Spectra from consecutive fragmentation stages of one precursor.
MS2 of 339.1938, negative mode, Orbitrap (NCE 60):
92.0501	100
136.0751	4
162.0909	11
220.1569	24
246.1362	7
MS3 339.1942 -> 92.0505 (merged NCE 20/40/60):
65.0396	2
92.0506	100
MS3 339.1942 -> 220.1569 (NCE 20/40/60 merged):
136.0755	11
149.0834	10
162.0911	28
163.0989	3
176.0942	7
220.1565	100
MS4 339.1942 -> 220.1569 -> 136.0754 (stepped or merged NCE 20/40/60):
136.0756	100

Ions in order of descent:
C18H23N6O- -(C12H17N5O)-> C6H6N-
C18H23N6O- -(C7H5NO)-> C11H18N5- -(C5H10N)-> C6H8N4-
Adduct	[M-H]-
Formula	C18H24N6O
Smiles	Cc1nc(N2CCN(C)CC2)nc(C)c1NC(=O)Nc1ccccc1
